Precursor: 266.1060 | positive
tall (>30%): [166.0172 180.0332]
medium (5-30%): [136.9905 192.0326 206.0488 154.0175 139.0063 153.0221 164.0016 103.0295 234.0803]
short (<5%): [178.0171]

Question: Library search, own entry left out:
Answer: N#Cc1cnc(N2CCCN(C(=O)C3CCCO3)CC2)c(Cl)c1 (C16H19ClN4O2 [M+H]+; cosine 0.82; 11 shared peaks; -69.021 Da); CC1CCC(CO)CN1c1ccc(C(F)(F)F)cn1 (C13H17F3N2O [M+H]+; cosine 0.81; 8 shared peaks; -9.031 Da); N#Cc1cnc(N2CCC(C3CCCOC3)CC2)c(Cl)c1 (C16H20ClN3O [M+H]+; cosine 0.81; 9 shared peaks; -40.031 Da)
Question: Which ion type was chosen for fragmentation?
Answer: [M+H]+
Question: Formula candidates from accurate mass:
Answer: C13H16ClN3O (+2.0 ppm), C12H21Cl2NO (-4.9 ppm), C6H10F3N9 (-9.1 ppm), C10H16FNO6 (+9.6 ppm); 18 CHNOPSFCl formulas within 10 ppm
Question: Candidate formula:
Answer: C13H16ClN3O
Question: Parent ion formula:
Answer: C13H17ClN3O+
Question: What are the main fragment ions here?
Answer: 206.0488 C10H9ClN3+; 192.0326 C9H7ClN3+; 180.0332 C8H7ClN3+; 166.0172 C7H5ClN3+; 136.9905 C6H2ClN2+
Question: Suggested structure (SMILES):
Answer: COCC1CCN(c2ncc(C#N)cc2Cl)CC1
Question: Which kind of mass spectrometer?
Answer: Bruker timsTOF Pro 2
Question: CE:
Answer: 40 eV
Question: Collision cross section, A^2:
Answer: 156.0
